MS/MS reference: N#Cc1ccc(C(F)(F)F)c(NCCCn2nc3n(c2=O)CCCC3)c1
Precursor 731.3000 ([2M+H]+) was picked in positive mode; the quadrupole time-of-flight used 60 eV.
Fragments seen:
140.082  100 C6H10N3O+
161.052  12
187.067  4 C11H8FN2+
188.074  2
207.074  8
